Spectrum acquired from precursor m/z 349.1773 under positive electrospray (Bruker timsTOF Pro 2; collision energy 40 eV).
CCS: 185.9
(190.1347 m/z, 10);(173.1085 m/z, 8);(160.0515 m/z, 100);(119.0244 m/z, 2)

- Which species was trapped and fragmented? [M+H]+
- Formula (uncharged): C19H20N6O
- formula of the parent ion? C19H21N6O+
- Candidate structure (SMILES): O=C(Nc1ccc2nccn2c1)N1Cc2cccnc2N2CCCC2C1
